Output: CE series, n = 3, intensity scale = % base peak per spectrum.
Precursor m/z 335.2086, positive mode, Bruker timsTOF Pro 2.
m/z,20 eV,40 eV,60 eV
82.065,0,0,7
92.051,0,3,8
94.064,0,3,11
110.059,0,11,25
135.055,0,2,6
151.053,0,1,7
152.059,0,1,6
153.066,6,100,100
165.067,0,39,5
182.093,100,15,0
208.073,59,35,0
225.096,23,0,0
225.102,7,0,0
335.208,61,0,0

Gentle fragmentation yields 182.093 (C8H12N3O2+) as the main ion, while stronger fragmentation makes 153.066 (C7H9N2O2+) the main ion.
1. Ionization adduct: [M+H]+
2. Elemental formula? C17H26N4O3
3. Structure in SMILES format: O=C(NC1CCCCCCC1)N1CCC(c2cc(=O)[nH]c(=O)[nH]2)C1
